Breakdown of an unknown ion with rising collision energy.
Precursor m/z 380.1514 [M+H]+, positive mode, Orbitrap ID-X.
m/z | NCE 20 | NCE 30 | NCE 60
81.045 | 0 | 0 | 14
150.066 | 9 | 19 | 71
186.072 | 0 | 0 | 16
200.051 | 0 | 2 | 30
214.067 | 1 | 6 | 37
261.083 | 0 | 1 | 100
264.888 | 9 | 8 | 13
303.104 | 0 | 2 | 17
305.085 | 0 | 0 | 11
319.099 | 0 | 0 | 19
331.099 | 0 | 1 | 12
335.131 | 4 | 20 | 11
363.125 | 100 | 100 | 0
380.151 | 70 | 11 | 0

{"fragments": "363.125 C20H16FN4O2+, 335.131 C19H16FN4O+, 331.099 C19H12FN4O+, 319.099 C18H12FN4O+, 303.104 C18H12FN4+, 214.067 C13H9FNO+, 200.051 C12H7FNO+, 186.072 C12H9FN+", "formula": "C20H18FN5O2", "class": "Organoheterocyclic compounds > Pyridines and derivatives > Phenylpyridines", "name": "NVP-HSP990", "smiles": "COc1cccc(-c2cc(F)ccc2C2Cc3nc(N)nc(C)c3C(=O)N2)n1"}
